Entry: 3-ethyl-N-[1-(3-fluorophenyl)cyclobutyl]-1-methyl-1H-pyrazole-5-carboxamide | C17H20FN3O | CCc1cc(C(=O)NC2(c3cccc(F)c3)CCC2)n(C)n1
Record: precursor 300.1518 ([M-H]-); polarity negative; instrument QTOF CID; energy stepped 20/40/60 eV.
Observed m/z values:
INTENSE	272.1207
MODERATE	300.1518	151.0875	109.0781
FAINT	162.0371
Ion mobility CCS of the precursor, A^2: 177.0
